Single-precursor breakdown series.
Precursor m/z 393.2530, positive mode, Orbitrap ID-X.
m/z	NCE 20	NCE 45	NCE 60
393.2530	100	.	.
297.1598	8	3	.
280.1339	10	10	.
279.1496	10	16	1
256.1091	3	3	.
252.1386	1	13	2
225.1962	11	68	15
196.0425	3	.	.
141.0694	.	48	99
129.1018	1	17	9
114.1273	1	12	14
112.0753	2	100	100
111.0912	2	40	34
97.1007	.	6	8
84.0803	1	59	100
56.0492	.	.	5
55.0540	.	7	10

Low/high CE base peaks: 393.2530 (C25H33N2O2+) / 112.0753 (C6H10NO+).
ADDUCT: [M+H]+
FRAGMENTS: 280.1339 C18H18NO2+; 279.1496 C18H19N2O+; 252.1386 C17H18NO+; 225.1962 C13H25N2O+; 141.0694 C11H9+; 129.1018 C6H13N2O+; 114.1273 C7H16N+; 112.0753 C6H10NO+
FORMULA: C25H32N2O2
SMILES: O=C(NC1CCCCCC1)C1CCCN(C(=O)Cc2cccc3ccccc23)C1
NAME: N-CYCLOHEPTYL-1-[2-(NAPHTHALEN-1-YL)ACETYL]PIPERIDINE-3-CARBOXAMIDE
